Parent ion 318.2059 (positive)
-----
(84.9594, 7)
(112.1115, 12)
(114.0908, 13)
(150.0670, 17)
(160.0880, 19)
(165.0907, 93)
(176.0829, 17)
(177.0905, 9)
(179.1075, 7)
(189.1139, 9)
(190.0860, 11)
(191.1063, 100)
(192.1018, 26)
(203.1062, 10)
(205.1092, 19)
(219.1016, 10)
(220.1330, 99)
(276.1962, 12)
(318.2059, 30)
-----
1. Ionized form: [M+H]+
2. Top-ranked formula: C19H27NO3
3. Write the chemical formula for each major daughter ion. 220.1330 C13H18NO2+, 192.1018 C11H14NO2+, 191.1063 C12H15O2+, 165.0907 C10H13O2+, 160.0880 C11H12O+
4. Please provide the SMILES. CCCCC1CN2CCc3cc(OC)c(OC)cc3C2CC1=O
5. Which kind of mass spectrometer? Orbitrap ID-X
6. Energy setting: 45% (normalized)
